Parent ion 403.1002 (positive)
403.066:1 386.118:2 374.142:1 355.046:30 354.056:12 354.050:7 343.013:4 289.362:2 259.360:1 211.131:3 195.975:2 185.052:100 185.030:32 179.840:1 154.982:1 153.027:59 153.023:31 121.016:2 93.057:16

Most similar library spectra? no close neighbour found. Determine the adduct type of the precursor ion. [M+NH4]+. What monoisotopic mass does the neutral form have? 385.0654. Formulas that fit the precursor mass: C9H21Cl2N3O9 (+2.3 ppm), C16H19NO6S2 (+2.6 ppm), C13H17F2NO8S (+5.4 ppm), C10H19ClF3N3O5S (-5.8 ppm), C20H8F5N3 (+6.6 ppm); 178 CHNOPSFCl formulas within 10 ppm. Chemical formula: C16H19NO6S2. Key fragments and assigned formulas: 354.050 C15H16NO5S2+; 185.052 C8H11NO2S+. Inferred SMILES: COC(=O)c1c(NS(=O)(=O)c2cc(OC)cc(OC)c2)sc(C)c1C. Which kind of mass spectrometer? Bruker timsTOF Pro 2. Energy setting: stepped 20/40/60 eV. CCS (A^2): 275.6.
